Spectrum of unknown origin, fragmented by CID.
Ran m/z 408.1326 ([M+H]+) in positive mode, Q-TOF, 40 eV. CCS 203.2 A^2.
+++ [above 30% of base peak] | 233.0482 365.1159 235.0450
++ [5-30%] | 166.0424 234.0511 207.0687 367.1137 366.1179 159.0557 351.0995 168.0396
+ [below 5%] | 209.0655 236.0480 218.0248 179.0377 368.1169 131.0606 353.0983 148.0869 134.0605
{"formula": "C20H18ClN7O", "smiles": "c1c(NC(=O)c2cnn(-c3cccc(Cl)c3)c2CC)cccc1-c1nnnn1C"}
